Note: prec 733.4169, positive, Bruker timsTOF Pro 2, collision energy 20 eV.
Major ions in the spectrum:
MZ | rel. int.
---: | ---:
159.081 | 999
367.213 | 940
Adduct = [2M+H]+
Formula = C21H26N4O2
Precursor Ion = C42H53N8O4+
Smiles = C(NCc1cc2cc(C)c(C)cc2o1)C1CC(=O)N(C)C1c1cnn(C)c1
